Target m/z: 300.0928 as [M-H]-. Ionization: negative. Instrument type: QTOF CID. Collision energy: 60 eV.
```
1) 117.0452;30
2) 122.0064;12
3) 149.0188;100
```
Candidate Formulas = C14H15N5OS (+1.1 ppm), C9H10F3N9 (-3.5 ppm), C19H12FN3 (-4.8 ppm), C9H21FN3O3PS (-8.1 ppm); 35 CHNOPSFCl formulas within 10 ppm
Formula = C14H15N5OS
Groups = urea, benzene ring, imidazole, thiazole
Smiles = O=C(NCCCn1ccnc1)Nc1nc2ccccc2s1
